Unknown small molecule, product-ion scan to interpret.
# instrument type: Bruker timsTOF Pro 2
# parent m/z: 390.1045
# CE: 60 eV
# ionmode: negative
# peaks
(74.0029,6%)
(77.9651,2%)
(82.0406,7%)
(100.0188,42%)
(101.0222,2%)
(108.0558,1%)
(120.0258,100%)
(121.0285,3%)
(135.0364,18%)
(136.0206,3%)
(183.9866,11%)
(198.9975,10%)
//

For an [M-H]- ion, the uncharged species has mass 390.1045 + 1.0073 = 391.1118 Da.
142 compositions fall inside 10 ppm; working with C17H18FN5O3S (+0.9 ppm; RDBE 11).
Key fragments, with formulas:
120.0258 C7H3FN-, loss of C10H14N4O3S
100.0188 C7H2N-, loss of C10H15FN4O3S
82.0406 C3H4N3-, loss of C14H13FN2O3S
Structure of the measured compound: 2-cyano-N-[1-(1-ethyl-1H-pyrazol-5-yl)-2-oxopiperidin-3-yl]-4-fluorobenzene-1-sulfonamide, C17H18FN5O3S, CCn1nccc1N1CCCC(NS(=O)(=O)c2ccc(F)cc2C#N)C1=O.
